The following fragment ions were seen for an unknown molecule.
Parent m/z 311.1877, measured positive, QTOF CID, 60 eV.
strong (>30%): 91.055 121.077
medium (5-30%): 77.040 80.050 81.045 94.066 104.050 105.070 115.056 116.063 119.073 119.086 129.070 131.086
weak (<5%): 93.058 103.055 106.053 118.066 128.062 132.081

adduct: [M+H]+
formula: C18H22N4O
smiles: CC1c2ccccc2CCN1C(=O)NC1CCc2cn[nH]c2C1
